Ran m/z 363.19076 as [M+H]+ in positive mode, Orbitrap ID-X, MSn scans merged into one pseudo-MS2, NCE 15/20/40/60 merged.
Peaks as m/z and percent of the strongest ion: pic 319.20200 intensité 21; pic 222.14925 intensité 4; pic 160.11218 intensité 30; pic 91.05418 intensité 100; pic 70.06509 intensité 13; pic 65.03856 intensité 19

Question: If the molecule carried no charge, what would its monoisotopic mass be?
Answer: 362.1842
Question: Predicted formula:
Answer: C19H26N2O5
Question: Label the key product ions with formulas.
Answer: 319.20200 C18H27N2O3+, 160.11218 C11H14N+, 91.05418 C7H7+, 70.06509 C4H8N+, 65.03856 C5H5+
Question: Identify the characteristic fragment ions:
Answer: 91.05418 = benzyl/tropylium; 70.06509 = pyrrolinium (proline/pyrrolidine immonium)
Question: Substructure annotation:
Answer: carboxylic acid; amide; carbamate; benzene ring; pyrrolidine
Question: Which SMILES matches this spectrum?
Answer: C(=O)(NC(CC(C)C)C(=O)O)C1CCCN1C(=O)OCc1ccccc1
Question: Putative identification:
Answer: Prolylleucine
